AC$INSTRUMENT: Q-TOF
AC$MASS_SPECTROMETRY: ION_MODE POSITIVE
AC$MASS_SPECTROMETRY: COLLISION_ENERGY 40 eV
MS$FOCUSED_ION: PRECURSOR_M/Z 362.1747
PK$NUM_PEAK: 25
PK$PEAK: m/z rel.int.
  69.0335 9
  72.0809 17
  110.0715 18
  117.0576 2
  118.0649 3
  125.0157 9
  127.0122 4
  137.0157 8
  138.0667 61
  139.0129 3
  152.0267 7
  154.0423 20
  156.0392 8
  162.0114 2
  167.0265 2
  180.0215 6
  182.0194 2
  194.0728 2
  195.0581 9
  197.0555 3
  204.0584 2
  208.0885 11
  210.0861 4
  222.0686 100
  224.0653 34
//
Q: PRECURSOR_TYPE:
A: [M+H]+
Q: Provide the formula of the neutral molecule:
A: C18H24ClN5O
Q: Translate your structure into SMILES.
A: O=C(CCCn1cncn1)NCC(c1ccccc1Cl)N1CCCC1
